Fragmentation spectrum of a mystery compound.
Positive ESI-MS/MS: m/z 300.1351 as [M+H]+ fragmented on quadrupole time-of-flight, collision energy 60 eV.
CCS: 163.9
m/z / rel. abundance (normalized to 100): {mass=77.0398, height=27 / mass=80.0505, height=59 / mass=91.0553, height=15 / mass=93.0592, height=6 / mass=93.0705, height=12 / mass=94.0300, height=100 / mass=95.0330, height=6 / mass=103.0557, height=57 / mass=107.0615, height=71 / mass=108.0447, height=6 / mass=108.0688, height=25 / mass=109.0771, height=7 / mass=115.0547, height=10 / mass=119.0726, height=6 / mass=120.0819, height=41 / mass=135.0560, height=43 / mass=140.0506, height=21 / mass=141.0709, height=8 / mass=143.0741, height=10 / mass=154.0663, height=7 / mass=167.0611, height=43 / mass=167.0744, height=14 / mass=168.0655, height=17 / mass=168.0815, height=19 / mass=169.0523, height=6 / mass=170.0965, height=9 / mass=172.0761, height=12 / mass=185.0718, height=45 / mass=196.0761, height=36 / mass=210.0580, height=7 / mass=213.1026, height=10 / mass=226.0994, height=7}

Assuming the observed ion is [M+H]+, M is 300.1351 - 1.0073 = 299.1278 Da.
At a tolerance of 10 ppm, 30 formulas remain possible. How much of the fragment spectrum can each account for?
C16H17N3O3 +2.8 ppm, 100%
C14H14FN7 -5.5 ppm, 84%
C10H18N7O2P +6.2 ppm, 96%
C9H14FN9O2 +7.9 ppm, 98%
Fragment-based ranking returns C16H17N3O3; error = +2.8 ppm, RDBE = 10.
Identify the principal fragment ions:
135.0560 C7H7N2O+, loss of C9H11NO2
120.0819 C8H10N+, loss of C8H8N2O3
107.0615 C6H7N2+, loss of C10H11NO3
103.0557 C8H7+, loss of C8H11N3O3
77.0398 C6H5+, loss of C10H13N3O3; phenyl
Fragment-to-structure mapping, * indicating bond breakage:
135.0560 *C(=O)c1cnc(C)nc1C
120.0819 *Nc1ccc(C(*)C)cc1
107.0615 *c1cnc(C)nc1C
103.0557 *c1ccc(C(*)C)cc1
Output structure n1c(C)ncc(C(=O)Nc2ccc(C(C)C(=O)O)cc2)c1C, formula C16H17N3O3.
